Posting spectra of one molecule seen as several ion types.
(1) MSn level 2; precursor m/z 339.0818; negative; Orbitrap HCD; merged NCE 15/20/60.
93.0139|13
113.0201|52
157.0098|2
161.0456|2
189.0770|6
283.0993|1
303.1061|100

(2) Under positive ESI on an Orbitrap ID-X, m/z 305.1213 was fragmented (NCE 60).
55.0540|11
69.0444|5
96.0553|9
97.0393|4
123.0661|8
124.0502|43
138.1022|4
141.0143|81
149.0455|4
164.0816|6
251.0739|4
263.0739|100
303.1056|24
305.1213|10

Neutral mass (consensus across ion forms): 304.1124 from 339.0818 as [M+Cl]-, 304.1140 from 305.1213 as [M+H]+
- What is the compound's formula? C15H14F2N4O
- Identify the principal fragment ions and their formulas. from the [M+Cl]- precursor, 189.0770 C9H9N4O-, 113.0201 C6H3F2-, 93.0139 C6H2F-
- Canonical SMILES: O=C(Nc1cnc(N2CCCC2)nc1)c1cc(F)cc(F)c1
- Structure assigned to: 3,5-DIFLUORO-N-[2-(PYRROLIDIN-1-YL)PYRIMIDIN-5-YL]BENZAMIDE
